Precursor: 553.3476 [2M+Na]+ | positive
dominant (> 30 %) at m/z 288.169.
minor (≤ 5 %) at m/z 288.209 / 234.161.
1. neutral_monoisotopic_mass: 265.1790
2. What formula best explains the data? C14H23N3O2
3. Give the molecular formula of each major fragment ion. 288.169 C14H23N3NaO2+
4. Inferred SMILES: O(C)Cc1nn(C)cc1C(=O)N1CCCCCCC1
5. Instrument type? Bruker timsTOF Pro 2
6. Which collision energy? 60 eV
7. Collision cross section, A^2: 230.6
